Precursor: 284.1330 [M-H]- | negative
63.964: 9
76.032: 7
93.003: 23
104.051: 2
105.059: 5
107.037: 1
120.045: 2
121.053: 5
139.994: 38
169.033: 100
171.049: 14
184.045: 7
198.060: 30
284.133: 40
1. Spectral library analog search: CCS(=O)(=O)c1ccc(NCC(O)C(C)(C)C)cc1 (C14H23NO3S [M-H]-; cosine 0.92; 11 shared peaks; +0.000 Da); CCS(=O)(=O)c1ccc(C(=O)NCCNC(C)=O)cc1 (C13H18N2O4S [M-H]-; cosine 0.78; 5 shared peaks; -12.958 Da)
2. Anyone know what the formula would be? C14H23NO3S
3. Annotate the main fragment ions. 198.060 C9H12NO2S-, 184.045 C8H10NO2S-, 171.049 C8H11O2S-, 169.033 C8H9O2S-, 139.994 C6H4O2S-, 93.003 C2H5O2S-, 76.032 C6H4-, 63.964 O2S-
4. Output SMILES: CCS(=O)(=O)c1ccc(NCC(C)(O)C(C)C)cc1
5. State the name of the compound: 1-{[4-(ethanesulfonyl)phenyl]amino}-2,3-dimethylbutan-2-ol
6. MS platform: Bruker timsTOF Pro 2
7. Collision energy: 20/40/60 eV combined
8. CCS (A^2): 171.6
